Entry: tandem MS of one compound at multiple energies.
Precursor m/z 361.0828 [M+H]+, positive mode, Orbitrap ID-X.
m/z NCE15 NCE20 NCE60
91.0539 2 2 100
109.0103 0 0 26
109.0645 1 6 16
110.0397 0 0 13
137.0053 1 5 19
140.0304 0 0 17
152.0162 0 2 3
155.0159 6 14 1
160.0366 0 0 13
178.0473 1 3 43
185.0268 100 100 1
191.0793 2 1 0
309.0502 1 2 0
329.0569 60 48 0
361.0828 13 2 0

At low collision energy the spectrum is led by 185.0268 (C8H9O3S+); at high energy, 91.0539 (C7H7+) takes over.
- Which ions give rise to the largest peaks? 329.0569 C14H12F3N2O2S+, 185.0268 C8H9O3S+, 160.0366 C7H5F3N+, 155.0159 C7H7O2S+, 140.0304 C7H4F2N+, 137.0053 C7H5OS+, 110.0397 C6H5FN+, 109.0645 C7H9O+
- MolecularFormula: C15H15F3N2O3S
- Which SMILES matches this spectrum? COCc1ccccc1S(=O)(=O)NCc1cccc(C(F)(F)F)n1
